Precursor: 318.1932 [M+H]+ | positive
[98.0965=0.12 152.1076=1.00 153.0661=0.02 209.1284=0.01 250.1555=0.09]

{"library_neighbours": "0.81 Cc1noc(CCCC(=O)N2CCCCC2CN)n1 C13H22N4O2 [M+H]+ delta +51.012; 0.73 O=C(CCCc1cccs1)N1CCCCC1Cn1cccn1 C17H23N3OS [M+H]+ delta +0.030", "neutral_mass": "317.1852", "formula": "C16H23N5O2", "rdbe": "8", "groups": "amide; piperidine; pyrazole", "smiles": "Cc1noc(CCCC(=O)N2CCCCC2Cn2cccn2)n1", "instrument": "Bruker timsTOF Pro 2", "collision_energy": "40 eV", "ccs": "168.0"}
